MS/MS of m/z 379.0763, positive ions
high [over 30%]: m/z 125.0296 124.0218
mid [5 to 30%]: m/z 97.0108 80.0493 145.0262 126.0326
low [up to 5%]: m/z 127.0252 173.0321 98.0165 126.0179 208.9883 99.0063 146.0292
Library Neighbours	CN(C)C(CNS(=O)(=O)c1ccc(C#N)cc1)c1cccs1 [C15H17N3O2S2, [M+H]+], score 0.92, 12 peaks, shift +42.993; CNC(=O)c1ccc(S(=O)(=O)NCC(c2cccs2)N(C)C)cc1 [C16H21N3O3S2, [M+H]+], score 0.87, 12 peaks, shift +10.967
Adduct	[M+H]+
Neutral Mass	378.0684
Formula	C15H17F3N2O2S2
Smiles	CN(C)C(CNS(=O)(=O)c1ccc(C(F)(F)F)cc1)c1cccs1
Instrument	Bruker timsTOF Pro 2
Collision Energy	40 eV
Ccs	182.7
